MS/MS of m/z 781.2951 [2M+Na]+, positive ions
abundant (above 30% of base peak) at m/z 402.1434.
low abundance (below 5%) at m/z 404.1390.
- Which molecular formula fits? C21H21N3O4
- Assigned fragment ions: 402.1434 C21H21N3NaO4+
- MS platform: Bruker timsTOF Pro 2
- Collision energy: 40 eV
- Collision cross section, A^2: 272.5
